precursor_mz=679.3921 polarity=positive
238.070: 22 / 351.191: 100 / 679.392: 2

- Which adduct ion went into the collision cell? [2M+Na]+
- Molecular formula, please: C17H24N6O
- Which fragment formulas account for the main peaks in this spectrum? 351.191 C17H24N6NaO+, 238.070 C10H9N5NaO+
- Deduced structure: Cc1cc(C)nc(-n2nccc2NC(=O)N2CC(C)CC2(C)C)n1
- Which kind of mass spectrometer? Bruker timsTOF Pro 2
- Energy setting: 20/40/60 eV combined
- Collision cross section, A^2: 277.2
